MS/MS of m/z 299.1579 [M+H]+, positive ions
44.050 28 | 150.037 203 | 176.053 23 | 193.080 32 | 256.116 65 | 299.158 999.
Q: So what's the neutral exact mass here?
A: 298.1504
Q: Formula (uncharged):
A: C18H22N2S
Q: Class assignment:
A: Organoheterocyclic compounds > Diazinanes > Piperazines
Q: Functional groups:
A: secondary amine, aniline nitrogen, benzene ring, piperazine
Q: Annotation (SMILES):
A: Cc1ccc(Sc2ccccc2N2CCNCC2)c(C)c1
Q: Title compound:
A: Vortioxetine
Q: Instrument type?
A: Orbitrap ID-X
Q: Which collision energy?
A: 20% (normalized)
